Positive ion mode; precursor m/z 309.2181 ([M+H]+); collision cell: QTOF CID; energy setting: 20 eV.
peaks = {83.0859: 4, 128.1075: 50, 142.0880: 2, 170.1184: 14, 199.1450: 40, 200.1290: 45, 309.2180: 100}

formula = C17H28N2O3
smiles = C1C(C(=O)N2CCC(CCO)C2)CN1C(=O)C1CCCCC1
